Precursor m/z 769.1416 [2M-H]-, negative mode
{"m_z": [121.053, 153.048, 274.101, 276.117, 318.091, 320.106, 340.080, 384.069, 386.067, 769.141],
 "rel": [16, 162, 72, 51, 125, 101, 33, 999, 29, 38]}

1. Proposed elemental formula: C17H20ClNO5S
2. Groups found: carboxylic acid; amide; sulfone; benzene ring; aryl chloride
3. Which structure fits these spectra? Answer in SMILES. CC(C)(C(=O)N1CC2(C1)C(C(=O)O)CCS2(=O)=O)c1cccc(Cl)c1
4. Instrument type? Bruker timsTOF Pro 2
5. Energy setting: stepped 20/40/60 eV
6. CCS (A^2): 260.9
